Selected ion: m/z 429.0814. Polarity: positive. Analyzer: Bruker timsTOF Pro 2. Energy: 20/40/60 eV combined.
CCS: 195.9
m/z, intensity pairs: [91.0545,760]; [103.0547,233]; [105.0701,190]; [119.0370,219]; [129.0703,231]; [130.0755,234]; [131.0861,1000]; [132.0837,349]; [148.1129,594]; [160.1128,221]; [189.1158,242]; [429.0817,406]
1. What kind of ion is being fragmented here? [M+H]+
2. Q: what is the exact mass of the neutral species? 428.0736
3. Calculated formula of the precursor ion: C21H22BrN2O3+
4. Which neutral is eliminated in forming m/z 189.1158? C9H7BrNO2
5. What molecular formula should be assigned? C21H21BrN2O3
6. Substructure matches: amide, nitrile, benzene ring, aryl bromide
7. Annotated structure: CCOc1cc(C#N)cc(Br)c1OCC(=O)NCC1(c2ccccc2)CC1
